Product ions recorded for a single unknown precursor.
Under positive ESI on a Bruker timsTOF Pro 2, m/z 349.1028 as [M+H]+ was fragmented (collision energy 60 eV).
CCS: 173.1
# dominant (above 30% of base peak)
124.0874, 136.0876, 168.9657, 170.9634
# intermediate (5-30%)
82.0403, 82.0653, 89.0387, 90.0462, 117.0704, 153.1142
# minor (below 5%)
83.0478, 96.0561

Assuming [M+H]+, subtracting the adduct gives 349.1028 - 1.0073 = 348.0955 Da for the neutral.
The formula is C16H21BrN4 (+1.6 ppm, RDBE 8).
Key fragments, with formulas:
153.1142 C7H13N4+, loss of C9H9Br
136.0876 C7H10N3+, loss of C9H12BrN
124.0874 C6H10N3+, loss of C10H12BrN
117.0704 C9H9+, loss of C7H13BrN4
96.0561 C4H6N3+, loss of C12H16BrN
83.0478 C3H5N3+, loss of C13H17BrN
82.0403 C3H4N3+, loss of C13H18BrN
Cleaved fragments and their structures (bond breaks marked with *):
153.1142 *NCc1nnc2n1CCCC2
136.0876 *Cc1nnc2n1CCCC2
124.0874 *c1nnc2n1CCCC2
117.0704 *c1ccccc1C(*)(C)C
Best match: CC(C)(NCc1nnc2n1CCCC2)c1ccccc1Br [C16H21BrN4]
